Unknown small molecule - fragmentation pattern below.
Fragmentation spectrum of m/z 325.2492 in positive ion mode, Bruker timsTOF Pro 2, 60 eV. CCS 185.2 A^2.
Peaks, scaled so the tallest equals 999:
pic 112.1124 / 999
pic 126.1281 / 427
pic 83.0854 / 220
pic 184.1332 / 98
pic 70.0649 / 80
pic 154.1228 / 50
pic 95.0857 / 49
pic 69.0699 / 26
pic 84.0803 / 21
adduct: [M+H]+
formula: C18H32N2O3
smiles: CC1CCCN(C(=O)COCC(=O)N2CCCC(C)CC2)CC1
